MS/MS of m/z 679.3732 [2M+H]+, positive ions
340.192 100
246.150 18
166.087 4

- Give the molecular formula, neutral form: C21H25NO3
- Proposed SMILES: O=C(NC1CCC(Oc2ccccc2)CC1)c1occ2c1CCCC2
- Instrument: Bruker timsTOF Pro 2
- Collision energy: 40 eV
- CCS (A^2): 276.8
